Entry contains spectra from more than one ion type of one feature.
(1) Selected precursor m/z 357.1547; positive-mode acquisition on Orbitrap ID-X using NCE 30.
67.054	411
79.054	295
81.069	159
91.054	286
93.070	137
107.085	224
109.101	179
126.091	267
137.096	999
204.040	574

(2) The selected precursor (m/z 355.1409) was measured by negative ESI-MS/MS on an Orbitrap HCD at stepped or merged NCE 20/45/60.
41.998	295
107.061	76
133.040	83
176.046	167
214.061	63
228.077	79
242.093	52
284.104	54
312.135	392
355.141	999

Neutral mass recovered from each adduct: 356.1474 from 357.1547 as [M+H]+; 356.1482 from 355.1409 as [M-H]-.
{"formula": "C18H20N4O4", "fragments": "from the [M+H]+ precursor, 204.040 C9H6N3O3+, 137.096 C9H13O+, 91.054 C7H7+, 79.054 C6H7+, 67.054 C5H7+", "smiles": "Cc1cc(C(=O)NC2C3CCOC3C23CCC3)nc2[nH]c(=O)[nH]c(=O)c12"}
